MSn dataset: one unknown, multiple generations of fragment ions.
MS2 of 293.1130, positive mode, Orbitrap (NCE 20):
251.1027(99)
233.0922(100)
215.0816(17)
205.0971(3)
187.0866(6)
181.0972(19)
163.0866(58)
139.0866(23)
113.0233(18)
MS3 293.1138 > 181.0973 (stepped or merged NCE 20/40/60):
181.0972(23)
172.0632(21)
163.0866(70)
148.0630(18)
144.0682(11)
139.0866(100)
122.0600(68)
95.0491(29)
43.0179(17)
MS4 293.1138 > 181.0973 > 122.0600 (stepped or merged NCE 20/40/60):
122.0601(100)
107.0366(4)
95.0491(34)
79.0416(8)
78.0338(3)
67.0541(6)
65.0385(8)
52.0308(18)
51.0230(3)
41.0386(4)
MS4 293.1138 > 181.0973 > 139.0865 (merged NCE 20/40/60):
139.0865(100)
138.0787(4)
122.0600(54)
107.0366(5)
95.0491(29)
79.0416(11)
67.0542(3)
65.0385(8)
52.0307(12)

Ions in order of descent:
C14H17N2O5+ -(C5H4O3)-> C9H13N2O2+ -(C2H5NO)-> C7H8NO+
C14H17N2O5+ -(C5H4O3)-> C9H13N2O2+ -(C2H2O)-> C7H11N2O+
adduct	[M+H]+
formula	C14H16N2O5
smiles	c1(NC(C)=O)ccc(OC)cc1NC(=O)C1CC1C(=O)O
